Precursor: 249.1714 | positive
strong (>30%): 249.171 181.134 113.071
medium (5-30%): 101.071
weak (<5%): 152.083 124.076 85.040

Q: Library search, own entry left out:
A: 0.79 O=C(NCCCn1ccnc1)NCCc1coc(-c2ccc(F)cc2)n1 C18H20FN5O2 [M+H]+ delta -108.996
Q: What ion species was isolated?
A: [M+H]+
Q: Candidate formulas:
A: C13H20N4O (+1.7 ppm), C10H21FN4O2 (-2.9 ppm), C11H25N2O2P (-5.0 ppm), C12H25ClN2O (-5.7 ppm), C12H24O5 (+7.1 ppm); 6 CHNOPSFCl formulas within 10 ppm
Q: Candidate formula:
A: C13H20N4O
Q: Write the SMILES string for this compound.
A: O=C(NCCCn1ccnc1)N1CCC12CCC2
Q: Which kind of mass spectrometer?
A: Bruker timsTOF Pro 2
Q: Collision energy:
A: 20 eV
Q: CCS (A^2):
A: 163.0
